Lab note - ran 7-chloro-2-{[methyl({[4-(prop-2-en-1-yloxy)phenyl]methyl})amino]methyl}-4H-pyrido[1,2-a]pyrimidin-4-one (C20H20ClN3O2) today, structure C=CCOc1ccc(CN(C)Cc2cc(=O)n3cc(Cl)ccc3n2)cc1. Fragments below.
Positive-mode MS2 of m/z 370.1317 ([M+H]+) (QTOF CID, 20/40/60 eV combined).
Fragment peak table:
91.0545[116]
107.0495[71]
117.0705[25]
119.0859[97]
129.0703[46]
147.0812[1000]
